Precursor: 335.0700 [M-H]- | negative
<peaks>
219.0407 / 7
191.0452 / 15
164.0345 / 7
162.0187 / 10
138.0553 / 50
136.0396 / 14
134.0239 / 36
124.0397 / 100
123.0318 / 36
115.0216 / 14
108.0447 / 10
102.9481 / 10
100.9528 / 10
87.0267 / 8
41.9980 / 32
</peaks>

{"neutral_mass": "336.0780", "candidate_formulas": "C12H14F2N2O7 (+1.1 ppm), C15H16N2O5S (-2.1 ppm), C14H22FO2PS2 (-3.0 ppm), C11H10ClFN10 (+3.1 ppm); 50 CHNOPSFCl formulas within 5 ppm", "formula": "C15H16N2O5S", "fragments": "191.0452 C9H7N2O3-, 138.0553 C7H8NO2-, 136.0396 C7H6NO2-, 134.0239 C7H4NO2-, 124.0397 C6H6NO2-, 123.0318 C6H5NO2-, 115.0216 C5H7OS-, 41.9980 CNO-", "smiles": "CC1SC(C)C(=O)N(CC(=O)Nc2ccc3c(c2)OCO3)C1=O", "instrument": "Orbitrap ID-X", "collision_energy": "60% (normalized)"}
